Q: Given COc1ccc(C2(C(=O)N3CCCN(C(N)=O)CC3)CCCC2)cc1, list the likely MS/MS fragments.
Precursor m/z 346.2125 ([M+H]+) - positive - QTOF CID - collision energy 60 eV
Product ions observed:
{"peak_list": [[91.0546,4,"C7H7+"],[101.1079,3,"C5H13N2+"],[121.0651,100,"C8H9O+"],[134.0730,5,"C7H8N3+"],[175.1124,8,"C12H15O+"]]}
